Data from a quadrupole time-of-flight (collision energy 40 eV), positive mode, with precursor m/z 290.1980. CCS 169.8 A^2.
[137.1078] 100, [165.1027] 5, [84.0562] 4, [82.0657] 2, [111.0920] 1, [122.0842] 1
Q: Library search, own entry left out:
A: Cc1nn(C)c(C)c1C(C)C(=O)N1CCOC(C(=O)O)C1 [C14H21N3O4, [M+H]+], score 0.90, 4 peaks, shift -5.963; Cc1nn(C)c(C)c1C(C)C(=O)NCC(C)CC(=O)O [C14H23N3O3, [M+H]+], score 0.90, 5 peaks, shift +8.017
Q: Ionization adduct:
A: [M+H]+
Q: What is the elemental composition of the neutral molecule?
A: C15H23N5O
Q: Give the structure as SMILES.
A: Cc1nn(C)c(C)c1C(C)C(=O)Nc1ccnn1C(C)C
